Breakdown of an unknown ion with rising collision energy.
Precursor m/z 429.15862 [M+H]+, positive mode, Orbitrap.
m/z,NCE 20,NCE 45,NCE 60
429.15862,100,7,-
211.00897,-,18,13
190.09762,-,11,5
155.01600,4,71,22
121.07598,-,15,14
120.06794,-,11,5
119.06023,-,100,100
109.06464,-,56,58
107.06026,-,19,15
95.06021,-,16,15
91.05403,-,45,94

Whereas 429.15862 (C21H25N4O4S+) is the most intense fragment under gentle conditions, 119.06023 (C7H7N2+) prevails under harsh ones.
Question: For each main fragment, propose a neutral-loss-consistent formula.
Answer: 190.09762 C10H12N3O+, 155.01600 C7H7O2S+, 121.07598 C7H9N2+, 120.06794 C7H8N2+, 119.06023 C7H7N2+, 109.06464 C7H9O+, 107.06026 C6H7N2+, 95.06021 C5H7N2+
Question: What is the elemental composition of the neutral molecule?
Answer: C21H24N4O4S
Question: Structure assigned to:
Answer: 1-(4-METHYLBENZENESULFONYL)-5-[4-(PYRIDIN-2-YL)PIPERAZINE-1-CARBONYL]PYRROLIDIN-2-ONE
Question: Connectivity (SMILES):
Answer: Cc1ccc(S(=O)(=O)N2C(=O)CCC2C(=O)N2CCN(c3ccccn3)CC2)cc1
